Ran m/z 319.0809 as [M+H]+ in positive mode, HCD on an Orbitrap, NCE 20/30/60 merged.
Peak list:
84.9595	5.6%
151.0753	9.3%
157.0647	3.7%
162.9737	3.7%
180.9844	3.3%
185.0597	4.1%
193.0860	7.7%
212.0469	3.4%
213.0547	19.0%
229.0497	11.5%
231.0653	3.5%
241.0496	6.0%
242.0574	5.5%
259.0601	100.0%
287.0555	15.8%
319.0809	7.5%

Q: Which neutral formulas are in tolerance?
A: C16H14O7 (-1.0 ppm), C15H17F3S2 (+3.9 ppm), C13H15FO8 (-4.6 ppm); 42 CHNOPSFCl formulas within 5 ppm
Q: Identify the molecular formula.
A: C16H14O7
Q: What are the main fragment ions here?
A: 287.0555 C15H11O6+; 259.0601 C14H11O5+; 241.0496 C14H9O4+; 229.0497 C13H9O4+; 213.0547 C13H9O3+
